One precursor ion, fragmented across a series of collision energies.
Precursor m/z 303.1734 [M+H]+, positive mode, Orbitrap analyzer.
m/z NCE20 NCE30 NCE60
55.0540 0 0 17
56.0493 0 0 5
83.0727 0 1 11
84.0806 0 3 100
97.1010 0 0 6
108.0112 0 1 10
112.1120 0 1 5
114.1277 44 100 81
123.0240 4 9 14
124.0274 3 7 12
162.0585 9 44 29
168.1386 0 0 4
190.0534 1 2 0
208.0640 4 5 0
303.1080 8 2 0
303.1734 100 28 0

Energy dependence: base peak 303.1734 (C14H27N2O3S+) at low CE -> 84.0806 (C5H10N+) at high CE.
Determine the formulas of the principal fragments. 162.0585 C6H12NO2S+, 114.1277 C7H16N+, 108.0112 C2H6NO2S+, 84.0806 C5H10N+, 83.0727 C5H9N+, 55.0540 C4H7+. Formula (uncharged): C14H26N2O3S. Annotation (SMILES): C1C(C(=O)N2CC(C)CC(C)C2)CCCN1S(C)(=O)=O.
